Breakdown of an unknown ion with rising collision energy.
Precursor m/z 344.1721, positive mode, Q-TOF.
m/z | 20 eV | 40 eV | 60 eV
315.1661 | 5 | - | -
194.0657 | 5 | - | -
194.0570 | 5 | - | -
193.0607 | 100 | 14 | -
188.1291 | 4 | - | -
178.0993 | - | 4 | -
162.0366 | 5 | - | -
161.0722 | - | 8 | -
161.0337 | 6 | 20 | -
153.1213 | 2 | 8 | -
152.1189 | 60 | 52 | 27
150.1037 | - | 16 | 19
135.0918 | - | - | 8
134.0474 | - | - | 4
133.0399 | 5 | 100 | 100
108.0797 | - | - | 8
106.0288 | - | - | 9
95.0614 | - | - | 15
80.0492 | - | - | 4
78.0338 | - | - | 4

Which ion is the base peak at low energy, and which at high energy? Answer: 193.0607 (C9H9N2O3+) and 133.0399 (C7H5N2O+), respectively.
Adduct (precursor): [M+H]+. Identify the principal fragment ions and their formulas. 193.0607 C9H9N2O3+, 161.0337 C8H5N2O2+, 152.1189 C8H14N3+, 150.1037 C8H12N3+, 133.0399 C7H5N2O+, 95.0614 C5H7N2+. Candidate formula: C17H21N5O3. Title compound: methyl 2-(6-{[4-(1H-imidazol-4-yl)piperidine-1-carbonyl]amino}pyridin-2-yl)acetate. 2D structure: COC(=O)Cc1cccc(NC(=O)N2CCC(c3c[nH]cn3)CC2)n1.
